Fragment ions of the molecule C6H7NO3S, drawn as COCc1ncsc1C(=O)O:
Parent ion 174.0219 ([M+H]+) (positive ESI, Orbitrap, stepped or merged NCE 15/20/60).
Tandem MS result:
SMALL PEAKS, up to 5%: 44.9792 70.9947 86.9895 126.0006 [C5H4NOS+] 129.9954 [C4H4NO2S+]
MID-SIZE PEAKS, 5 to 30%: 68.9790 [C3HS+] 86.0055 [C3H4NS+] 114.0005 [C4H4NOS+] 156.0113 [C6H6NO2S+] 160.0063 [C5H6NO3S+] 174.0221 [C6H8NO3S+]
BIG PEAKS, over 30%: 58.9947 141.9956 [C5H4NO2S+]
